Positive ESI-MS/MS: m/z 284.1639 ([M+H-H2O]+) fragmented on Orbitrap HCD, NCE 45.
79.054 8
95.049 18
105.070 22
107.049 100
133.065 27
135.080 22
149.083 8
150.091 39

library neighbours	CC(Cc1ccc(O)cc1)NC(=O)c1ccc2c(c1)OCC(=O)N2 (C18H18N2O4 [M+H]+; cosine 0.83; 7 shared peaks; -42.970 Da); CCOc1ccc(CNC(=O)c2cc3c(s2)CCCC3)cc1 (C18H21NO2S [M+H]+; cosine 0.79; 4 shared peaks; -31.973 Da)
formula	C18H23NO3
precursor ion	C18H22NO2+
fragments	150.091 C9H12NO+, 133.065 C9H9O+, 107.049 C7H7O+
rdbe	8
class	Phenylpropanes
smiles	CC(COc1ccccc1)NC(C)C(O)c1ccc(O)cc1
name	isoxsuprine
